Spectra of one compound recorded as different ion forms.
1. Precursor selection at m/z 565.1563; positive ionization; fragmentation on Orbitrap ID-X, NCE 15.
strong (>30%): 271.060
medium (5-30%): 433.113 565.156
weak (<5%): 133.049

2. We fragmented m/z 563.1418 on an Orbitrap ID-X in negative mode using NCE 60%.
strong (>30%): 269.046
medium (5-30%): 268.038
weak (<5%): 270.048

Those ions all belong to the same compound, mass 564.1490 from 565.1563 as [M+H]+; 564.1491 from 563.1418 as [M-H]-.
Determine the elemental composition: C26H28O14
For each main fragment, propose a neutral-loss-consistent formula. from the [M-H]- precursor, 269.046 C15H9O5-, 268.038 C15H8O5-
Pathway/superclass/class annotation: Shikimates and Phenylpropanoids > Flavonoids > Flavones
Structure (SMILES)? O=c1cc(-c2ccc(O)cc2)oc2cc(OC3OC(CO)C(O)C(O)C3OC3OCC(O)(CO)C3O)cc(O)c12
What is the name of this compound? apiin
